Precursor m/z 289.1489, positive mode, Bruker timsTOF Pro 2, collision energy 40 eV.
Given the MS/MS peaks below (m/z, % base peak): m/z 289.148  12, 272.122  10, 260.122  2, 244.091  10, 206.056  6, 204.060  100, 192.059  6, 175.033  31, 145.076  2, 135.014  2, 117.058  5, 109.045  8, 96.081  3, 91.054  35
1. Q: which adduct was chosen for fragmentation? [M+H]+
2. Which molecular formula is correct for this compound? C15H20N4S
3. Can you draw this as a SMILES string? CC1(CN)CCN(c2nnc(Cc3ccccc3)s2)C1
4. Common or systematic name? 1-[1-(5-benzyl-1,3,4-thiadiazol-2-yl)-3-methylpyrrolidin-3-yl]methanamine
